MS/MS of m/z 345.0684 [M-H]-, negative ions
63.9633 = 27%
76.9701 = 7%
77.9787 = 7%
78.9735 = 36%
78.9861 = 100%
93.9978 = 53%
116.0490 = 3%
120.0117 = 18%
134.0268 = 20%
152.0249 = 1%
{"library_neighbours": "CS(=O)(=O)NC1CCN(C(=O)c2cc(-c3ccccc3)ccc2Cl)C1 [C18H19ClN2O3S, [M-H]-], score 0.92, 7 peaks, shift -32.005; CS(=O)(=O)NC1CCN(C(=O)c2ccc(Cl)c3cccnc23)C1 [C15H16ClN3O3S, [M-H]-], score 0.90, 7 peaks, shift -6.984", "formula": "C14H19ClN2O4S", "fragments": "134.0268 C4H8NO2S-, 93.9978 CH4NO2S-, 78.9861 CH3O2S-, 78.9735 HNO2S-, 63.9633 O2S-", "groups": "carboxylic acid, tertiary amine, sulfonamide, benzene ring, piperazine, aryl chloride", "smiles": "CC1CN(Cc2c(Cl)cccc2C(=O)O)CCN1S(C)(=O)=O", "name": "3-chloro-2-{[(3S)-4-methanesulfonyl-3-methylpiperazin-1-yl]methyl}benzoic acid", "instrument": "Bruker timsTOF Pro 2", "collision_energy": "60 eV", "ccs": "174.8"}
